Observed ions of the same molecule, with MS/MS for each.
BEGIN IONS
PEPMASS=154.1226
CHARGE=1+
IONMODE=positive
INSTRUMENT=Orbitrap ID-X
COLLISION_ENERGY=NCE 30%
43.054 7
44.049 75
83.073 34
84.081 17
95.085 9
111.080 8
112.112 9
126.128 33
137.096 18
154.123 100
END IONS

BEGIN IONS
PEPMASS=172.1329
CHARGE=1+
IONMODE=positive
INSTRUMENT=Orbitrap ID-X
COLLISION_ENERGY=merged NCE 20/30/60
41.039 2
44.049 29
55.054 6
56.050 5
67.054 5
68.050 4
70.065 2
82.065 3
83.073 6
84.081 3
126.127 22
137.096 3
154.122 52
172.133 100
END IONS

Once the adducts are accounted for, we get 171.1259 from 154.1226 as [M+H-H2O]+, 171.1256 from 172.1329 as [M+H]+.
Formula: C9H17NO2
Fragments: from the [M+H-H2O]+ precursor, 137.096 C9H13O+; 126.128 C8H16N+; 84.081 C5H10N+; 83.073 C5H9N+; 44.049 C2H6N+
Smiles: CC(C)(C(=O)O)C1CCCNC1
Name: 2-methyl-2-(piperidin-3-yl)propanoic acid
